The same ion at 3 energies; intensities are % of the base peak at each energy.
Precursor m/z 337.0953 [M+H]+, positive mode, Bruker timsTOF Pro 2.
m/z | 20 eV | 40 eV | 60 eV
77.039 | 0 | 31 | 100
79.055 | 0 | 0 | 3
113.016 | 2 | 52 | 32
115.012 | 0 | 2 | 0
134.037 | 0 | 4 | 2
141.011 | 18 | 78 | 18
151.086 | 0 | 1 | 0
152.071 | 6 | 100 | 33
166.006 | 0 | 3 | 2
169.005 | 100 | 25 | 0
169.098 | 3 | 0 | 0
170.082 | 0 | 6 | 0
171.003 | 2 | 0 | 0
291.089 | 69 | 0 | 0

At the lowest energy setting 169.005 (C8H6ClO2+) is the base peak; at the highest, 77.039 (C6H5+) is.
Top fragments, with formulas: 291.089 C15H16ClN2O2+; 169.005 C8H6ClO2+; 152.071 C8H10NO2+; 141.011 C7H6ClO+; 113.016 C6H6Cl+; 77.039 C6H5+. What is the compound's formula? C16H17ClN2O4. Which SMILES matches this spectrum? CC(C)(C)c1cc(C(=O)NC(C(=O)O)c2ccc(Cl)cc2)no1.
